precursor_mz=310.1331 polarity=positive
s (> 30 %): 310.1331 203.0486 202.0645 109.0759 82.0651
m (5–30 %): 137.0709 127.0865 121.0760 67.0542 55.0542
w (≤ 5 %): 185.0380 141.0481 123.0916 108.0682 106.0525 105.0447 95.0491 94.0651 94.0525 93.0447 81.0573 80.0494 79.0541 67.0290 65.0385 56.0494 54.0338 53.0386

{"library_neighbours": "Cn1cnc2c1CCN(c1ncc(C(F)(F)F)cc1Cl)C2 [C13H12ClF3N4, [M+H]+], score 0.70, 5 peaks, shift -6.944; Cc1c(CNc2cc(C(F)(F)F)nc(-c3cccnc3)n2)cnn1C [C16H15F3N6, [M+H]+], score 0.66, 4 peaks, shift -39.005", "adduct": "[M+H]+", "candidate_formulas": "C13H19N5O2S (-0.4 ppm), C13H25ClNO3P (-0.8 ppm), C11H21FN3O4P (+1.5 ppm), C10H20FN5O3S (-4.1 ppm); 16 CHNOPSFCl formulas within 5 ppm", "formula": "C13H19N5O2S", "smiles": "CCc1cc(CNS(=O)(=O)c2cn3c(n2)CCCC3)[nH]n1", "instrument": "Orbitrap ID-X, MSn scans merged into one pseudo-MS2", "collision_energy": "stepped or merged NCE 15/20/40/60"}
